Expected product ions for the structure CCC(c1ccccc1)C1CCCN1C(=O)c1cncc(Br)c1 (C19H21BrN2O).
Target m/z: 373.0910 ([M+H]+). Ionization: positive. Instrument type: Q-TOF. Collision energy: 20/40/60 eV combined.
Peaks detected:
strong, > 30 % | 373.092 [C19H22BrN2O+],188.144 [C13H18N+],185.955 [C6H5BrNO+]
medium, 5–30 % | 91.055 [C7H7+],70.066 [C4H8N+],183.940 [C6H3BrNO+],159.105 [C11H13N+],155.945 [C5H3BrN+],156.952 [C5H4BrN+]
CCS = 178.6
